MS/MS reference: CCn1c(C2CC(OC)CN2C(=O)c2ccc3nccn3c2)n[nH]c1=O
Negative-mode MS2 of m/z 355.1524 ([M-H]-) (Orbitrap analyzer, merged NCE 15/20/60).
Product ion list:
41.9981 = 32; 117.0453 = 25; 142.0404 = 3; 160.0509 = 100; 184.0508 = 4; 198.0664 = 4; 323.1256 = 69; 355.1496 = 6
